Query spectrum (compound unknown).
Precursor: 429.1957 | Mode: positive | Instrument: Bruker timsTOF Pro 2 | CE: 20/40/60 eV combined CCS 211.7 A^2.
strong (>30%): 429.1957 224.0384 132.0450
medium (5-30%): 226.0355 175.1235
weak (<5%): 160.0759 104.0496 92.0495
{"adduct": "[M+H]+", "formula": "C22H28N4O3S", "smiles": "CN(C(=O)c1ccc(N2CCCS2(=O)=O)cc1)C1CCN(Cc2ccncc2)CC1"}
